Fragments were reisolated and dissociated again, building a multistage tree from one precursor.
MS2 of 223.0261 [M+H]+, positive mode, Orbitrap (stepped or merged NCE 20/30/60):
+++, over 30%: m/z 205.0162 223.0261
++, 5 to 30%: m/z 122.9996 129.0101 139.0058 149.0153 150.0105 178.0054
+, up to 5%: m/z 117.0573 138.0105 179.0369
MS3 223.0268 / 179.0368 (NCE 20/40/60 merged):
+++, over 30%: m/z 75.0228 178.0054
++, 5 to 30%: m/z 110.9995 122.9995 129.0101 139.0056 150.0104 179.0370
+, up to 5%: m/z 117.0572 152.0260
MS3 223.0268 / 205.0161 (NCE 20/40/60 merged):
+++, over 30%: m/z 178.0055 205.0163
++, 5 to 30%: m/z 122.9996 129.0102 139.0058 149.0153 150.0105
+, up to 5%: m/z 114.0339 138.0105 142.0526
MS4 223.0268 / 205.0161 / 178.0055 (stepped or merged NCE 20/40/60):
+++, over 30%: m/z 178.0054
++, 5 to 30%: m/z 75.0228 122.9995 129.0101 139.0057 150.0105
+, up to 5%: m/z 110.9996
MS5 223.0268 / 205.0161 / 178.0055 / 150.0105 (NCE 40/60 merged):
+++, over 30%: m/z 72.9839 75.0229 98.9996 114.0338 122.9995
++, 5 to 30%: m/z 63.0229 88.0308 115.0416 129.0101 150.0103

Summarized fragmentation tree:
C10H8ClN2O2+, minus CO2 gives C9H8ClN2+
C10H8ClN2O2+, minus H2O gives C10H6ClN2O+, minus CHN gives C9H5ClNO+, minus CO gives C8H5ClN+
What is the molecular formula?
C10H7ClN2O2
Structure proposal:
O=C(O)c1cn[nH]c1-c1ccc(Cl)cc1
What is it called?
3-(4-chlorophenyl)-1H-pyrazole-4-carboxylic acid
